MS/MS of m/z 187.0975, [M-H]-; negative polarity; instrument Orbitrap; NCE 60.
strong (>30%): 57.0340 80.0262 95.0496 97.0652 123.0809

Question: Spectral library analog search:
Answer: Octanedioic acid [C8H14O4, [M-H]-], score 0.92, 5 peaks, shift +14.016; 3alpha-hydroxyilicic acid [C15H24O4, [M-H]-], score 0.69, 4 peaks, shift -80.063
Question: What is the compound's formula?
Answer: C9H16O4
Question: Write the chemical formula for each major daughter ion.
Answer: 123.0809 C8H11O-, 97.0652 C6H9O-, 95.0496 C6H7O-, 57.0340 C3H5O-
Question: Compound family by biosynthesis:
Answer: Fatty acids / Fatty Acids and Conjugates / Dicarboxylic acids
Question: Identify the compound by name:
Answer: azelaic acid
Question: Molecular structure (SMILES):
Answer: O=C(O)CCCCCCCC(=O)O
